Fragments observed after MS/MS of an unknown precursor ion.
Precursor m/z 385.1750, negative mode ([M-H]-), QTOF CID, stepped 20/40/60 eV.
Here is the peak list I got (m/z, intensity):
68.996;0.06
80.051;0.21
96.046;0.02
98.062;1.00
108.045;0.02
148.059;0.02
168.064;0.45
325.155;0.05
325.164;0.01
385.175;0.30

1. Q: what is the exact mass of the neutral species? 386.1817
2. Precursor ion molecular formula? C19H24F3N2O3-
3. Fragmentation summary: 325.155 C19H21N2O3-; 168.064 C6H9F3NO-; 98.062 C5H8NO-; 68.996 CF3-
4. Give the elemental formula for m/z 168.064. C6H9F3NO-
5. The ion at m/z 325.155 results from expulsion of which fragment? F3H3
6. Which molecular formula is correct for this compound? C19H25F3N2O3
7. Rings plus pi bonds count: 7
8. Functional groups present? urea, benzene ring, morpholine, trifluoromethyl
9. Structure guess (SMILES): CC1C(C(F)(F)F)OCCN1C(=O)NCC1(c2ccccc2)CCOCC1
10. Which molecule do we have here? 3-methyl-N-[(4-phenyloxan-4-yl)methyl]-2-(trifluoromethyl)morpholine-4-carboxamide
